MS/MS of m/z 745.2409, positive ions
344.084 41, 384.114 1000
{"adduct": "[2M+Na]+", "neutral_mass": "361.1260", "formula": "C18H20FN3O2S", "instrument": "Bruker timsTOF Pro 2", "collision_energy": "60 eV", "ccs": "276.2"}
